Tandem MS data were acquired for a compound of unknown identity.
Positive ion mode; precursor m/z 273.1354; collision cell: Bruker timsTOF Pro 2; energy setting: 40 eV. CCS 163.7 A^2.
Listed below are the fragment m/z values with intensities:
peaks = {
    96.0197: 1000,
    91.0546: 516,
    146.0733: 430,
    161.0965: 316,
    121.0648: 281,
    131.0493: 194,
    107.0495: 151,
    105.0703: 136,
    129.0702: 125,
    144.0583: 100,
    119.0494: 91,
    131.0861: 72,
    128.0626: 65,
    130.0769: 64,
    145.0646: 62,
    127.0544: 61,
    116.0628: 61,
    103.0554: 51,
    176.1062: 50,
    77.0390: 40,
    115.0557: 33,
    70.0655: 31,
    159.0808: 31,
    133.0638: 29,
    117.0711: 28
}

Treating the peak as [M+H]+ leaves a neutral of 273.1354 - 1.0073 = 272.1281 Da.
A 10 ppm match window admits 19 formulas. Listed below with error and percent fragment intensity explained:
C11H17FN4O3 -1.3 ppm, 88%
C14H16N4O2 +2.9 ppm, 100%
C12H21N2O3P -3.1 ppm, 87%
C9H17ClN8 +6.1 ppm, 88%
C11H20N4O2S -9.5 ppm, 87%
The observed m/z 129.0702 matches C10H9+, which is contained in C14H16N4O2 and absent from C9H17ClN8.
Of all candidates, C14H16N4O2 explains the product ions best (+2.9 ppm, RDBE 9).
Annotated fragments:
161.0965 C11H13O+, loss of C3H4N4O
131.0493 C9H7O+, loss of C5H10N4O
121.0648 C8H9O+, loss of C6H8N4O
96.0197 C3H2N3O+, loss of C11H15NO
91.0546 C7H7+, loss of C7H10N4O2; benzyl/tropylium
This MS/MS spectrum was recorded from c1[nH]nnc1C(=O)N1CCC(c2ccccc2OC)C1, which has the formula C14H16N4O2.
Closely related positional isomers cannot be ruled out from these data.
